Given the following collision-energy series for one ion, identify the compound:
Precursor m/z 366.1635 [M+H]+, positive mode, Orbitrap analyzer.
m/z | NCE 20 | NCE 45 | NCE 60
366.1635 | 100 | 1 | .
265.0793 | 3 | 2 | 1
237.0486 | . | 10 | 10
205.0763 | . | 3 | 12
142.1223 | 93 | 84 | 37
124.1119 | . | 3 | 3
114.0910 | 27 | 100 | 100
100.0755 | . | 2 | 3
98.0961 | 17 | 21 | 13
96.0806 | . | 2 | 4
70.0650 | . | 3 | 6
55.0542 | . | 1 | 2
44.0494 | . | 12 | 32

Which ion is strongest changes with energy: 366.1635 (C21H24N3OS+) at the low end, 114.0910 (C6H12NO+) at the high end.
Fragmentation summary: 237.0486 C14H9N2S+; 205.0763 C14H9N2+; 142.1223 C8H16NO+; 114.0910 C6H12NO+; 98.0961 C6H12N+; 44.0494 C2H6N+
Neutral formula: C21H23N3OS
Structure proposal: N#Cc1ccc2c(c1)N(CCCN1CCC(O)CC1)c1ccccc1S2
Best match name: periciazine
